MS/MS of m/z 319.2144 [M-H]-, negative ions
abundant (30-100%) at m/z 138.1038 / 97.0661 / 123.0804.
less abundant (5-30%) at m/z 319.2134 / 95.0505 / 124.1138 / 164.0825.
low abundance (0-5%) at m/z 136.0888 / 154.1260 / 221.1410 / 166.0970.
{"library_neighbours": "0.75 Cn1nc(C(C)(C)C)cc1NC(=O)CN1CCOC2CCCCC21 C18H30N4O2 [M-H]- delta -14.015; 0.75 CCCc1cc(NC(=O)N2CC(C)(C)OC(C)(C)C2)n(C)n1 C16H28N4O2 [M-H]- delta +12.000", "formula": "C17H28N4O2", "fragments": "164.0825 C8H10N3O-, 154.1260 C9H16NO-, 138.1038 C7H12N3-, 136.0888 C7H10N3-, 124.1138 C8H14N-, 123.0804 C8H11O-, 97.0661 C6H9O-, 95.0505 C6H7O-", "groups": "urea; morpholine; pyrazole", "smiles": "CCCc1cc(NC(=O)N2CCOC3(CCCCC3)C2)n(C)n1", "instrument": "Bruker timsTOF Pro 2", "collision_energy": "40 eV", "ccs": "188.4"}
